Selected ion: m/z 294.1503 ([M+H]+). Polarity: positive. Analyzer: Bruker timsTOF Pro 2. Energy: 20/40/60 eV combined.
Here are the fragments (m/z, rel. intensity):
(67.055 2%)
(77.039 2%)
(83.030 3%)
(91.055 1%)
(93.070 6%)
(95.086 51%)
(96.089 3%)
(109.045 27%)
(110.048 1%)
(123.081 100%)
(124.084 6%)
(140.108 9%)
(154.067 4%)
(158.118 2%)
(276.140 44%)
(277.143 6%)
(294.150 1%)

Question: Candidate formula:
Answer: C16H20FNO3
Question: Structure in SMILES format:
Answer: O=C(Cc1ccc(F)cc1)NC1CCCCCC1C(=O)O
